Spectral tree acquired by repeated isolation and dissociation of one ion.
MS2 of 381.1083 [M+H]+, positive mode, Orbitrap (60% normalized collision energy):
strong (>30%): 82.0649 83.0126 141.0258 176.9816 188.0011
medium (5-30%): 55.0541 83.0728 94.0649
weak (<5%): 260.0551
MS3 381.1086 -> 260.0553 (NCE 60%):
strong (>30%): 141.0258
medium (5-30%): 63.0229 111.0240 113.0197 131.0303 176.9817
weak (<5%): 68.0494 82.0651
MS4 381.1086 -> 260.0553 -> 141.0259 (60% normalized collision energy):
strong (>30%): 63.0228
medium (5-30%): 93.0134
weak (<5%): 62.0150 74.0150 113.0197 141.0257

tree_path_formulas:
C18H19F2N2O3S+ -(C7H7NO)-> C11H12F2NO2S+
State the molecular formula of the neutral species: C18H18F2N2O3S
Chemical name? 1-(2,3-difluorobenzenesulfonyl)-N-phenylpiperidine-4-carboxamide
Any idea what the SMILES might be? O=C(Nc1ccccc1)C1CCN(S(=O)(=O)c2cccc(F)c2F)CC1
